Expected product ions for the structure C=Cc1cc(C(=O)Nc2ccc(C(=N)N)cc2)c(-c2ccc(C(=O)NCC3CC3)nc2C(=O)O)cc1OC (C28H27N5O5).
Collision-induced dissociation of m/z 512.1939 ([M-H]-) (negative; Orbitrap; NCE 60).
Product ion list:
over 30%: 210.0916 [C14H12NO-], 134.0719 [C7H8N3-], 117.0454 [C7H5N2-], 143.0246 [C8H3N2O-], 452.1716 [C26H22N5O3-]
5 to 30%: 355.1183 [C21H15N4O2-], 92.0501 [C6H6N-], 221.0476, 160.0512 [C8H6N3O-]
